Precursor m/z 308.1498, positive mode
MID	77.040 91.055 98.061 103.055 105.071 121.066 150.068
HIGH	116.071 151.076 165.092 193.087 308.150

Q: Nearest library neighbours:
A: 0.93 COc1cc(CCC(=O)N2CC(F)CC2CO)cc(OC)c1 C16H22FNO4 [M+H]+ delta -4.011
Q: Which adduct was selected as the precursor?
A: [M+H]+
Q: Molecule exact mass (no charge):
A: 307.1420
Q: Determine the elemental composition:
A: C16H21NO5
Q: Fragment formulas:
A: 193.087 C11H13O3+, 151.076 C9H11O2+, 116.071 C5H10NO2+
Q: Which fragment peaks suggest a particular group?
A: 91.055 = benzyl/tropylium, 77.040 = phenyl
Q: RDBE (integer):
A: 7
Q: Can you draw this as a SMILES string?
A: COc1cc(CCC(=O)N2CCC(C(=O)O)C2)cc(OC)c1
Q: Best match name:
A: 1-[3-(3,5-dimethoxyphenyl)propanoyl]pyrrolidine-3-carboxylic acid
Q: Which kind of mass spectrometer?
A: Bruker timsTOF Pro 2
Q: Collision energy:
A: 20/40/60 eV combined
Q: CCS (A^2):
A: 173.7
